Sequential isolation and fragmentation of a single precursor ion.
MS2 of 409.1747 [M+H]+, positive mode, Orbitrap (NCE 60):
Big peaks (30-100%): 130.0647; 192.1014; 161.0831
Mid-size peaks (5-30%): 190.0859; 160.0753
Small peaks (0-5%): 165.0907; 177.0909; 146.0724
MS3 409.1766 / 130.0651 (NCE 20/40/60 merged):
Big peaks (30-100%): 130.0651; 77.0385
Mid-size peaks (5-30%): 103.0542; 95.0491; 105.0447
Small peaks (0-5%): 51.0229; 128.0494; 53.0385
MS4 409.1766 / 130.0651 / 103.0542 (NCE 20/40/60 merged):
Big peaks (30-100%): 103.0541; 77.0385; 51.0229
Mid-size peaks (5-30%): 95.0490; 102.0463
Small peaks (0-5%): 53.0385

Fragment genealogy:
C23H25N2O5+, minus C14H17NO5 gives C9H8N+, minus CHN gives C8H7+
Formula: C23H24N2O5
Smiles: COc1cc2c(cc1OC)CN(C(=O)CCc1c[nH]c3ccccc13)C(C(=O)O)C2
